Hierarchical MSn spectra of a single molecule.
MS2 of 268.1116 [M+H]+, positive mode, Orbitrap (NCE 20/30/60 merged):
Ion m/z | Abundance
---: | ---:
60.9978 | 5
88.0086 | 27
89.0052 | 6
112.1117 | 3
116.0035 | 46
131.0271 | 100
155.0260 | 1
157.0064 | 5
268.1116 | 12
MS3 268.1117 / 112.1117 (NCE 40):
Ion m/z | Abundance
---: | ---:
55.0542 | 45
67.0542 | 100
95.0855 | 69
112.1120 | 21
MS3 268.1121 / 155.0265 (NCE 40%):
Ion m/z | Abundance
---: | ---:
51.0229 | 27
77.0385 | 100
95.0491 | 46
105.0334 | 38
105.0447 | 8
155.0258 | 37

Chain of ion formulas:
C12H18N3O2S+, minus C5H4N2O2S gives C7H14N+
Molecular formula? C12H17N3O2S. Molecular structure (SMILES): COc1cnc(NC(=O)NCC2CC=CCC2)s1.
